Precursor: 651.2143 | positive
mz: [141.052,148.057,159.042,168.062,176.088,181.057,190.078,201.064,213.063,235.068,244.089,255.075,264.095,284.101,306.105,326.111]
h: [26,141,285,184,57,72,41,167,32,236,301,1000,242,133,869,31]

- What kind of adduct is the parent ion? [2M+H]+
- So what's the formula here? C15H14F3N3O2
- Resolved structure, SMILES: CC(=O)N1CC(c2nc(Cc3cccc(C(F)(F)F)c3)no2)C1
- Instrument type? Bruker timsTOF Pro 2
- Energy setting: 60 eV
- CCS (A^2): 237.2
